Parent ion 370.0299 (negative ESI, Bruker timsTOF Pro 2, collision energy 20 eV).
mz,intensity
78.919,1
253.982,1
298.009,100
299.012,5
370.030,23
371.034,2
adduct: [M-H]-
formula: C15H18BrNO5
smiles: O=C(O)CCN(Cc1cccc(Br)c1)C(=O)C1COCCO1
